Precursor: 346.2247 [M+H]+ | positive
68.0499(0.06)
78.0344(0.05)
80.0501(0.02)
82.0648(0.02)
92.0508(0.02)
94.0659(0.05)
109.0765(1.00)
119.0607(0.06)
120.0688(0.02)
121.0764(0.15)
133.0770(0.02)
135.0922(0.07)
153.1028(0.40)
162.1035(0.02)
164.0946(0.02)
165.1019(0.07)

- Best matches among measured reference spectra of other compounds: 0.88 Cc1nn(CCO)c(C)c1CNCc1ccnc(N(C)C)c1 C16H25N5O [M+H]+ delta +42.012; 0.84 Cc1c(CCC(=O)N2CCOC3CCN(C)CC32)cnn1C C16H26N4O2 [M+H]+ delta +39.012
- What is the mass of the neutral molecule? 345.2165
- Formula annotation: C18H27N5O2
- Top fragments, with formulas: 165.1019 C9H13N2O+; 153.1028 C8H13N2O+; 135.0922 C8H11N2+; 121.0764 C7H9N2+; 109.0765 C6H9N2+
- Putative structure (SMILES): Cc1nn(CCO)c(C)c1CNCc1ccnc(N2CCOCC2)c1
- Instrument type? Bruker timsTOF Pro 2
- Which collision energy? 60 eV
- Collision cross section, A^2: 174.2
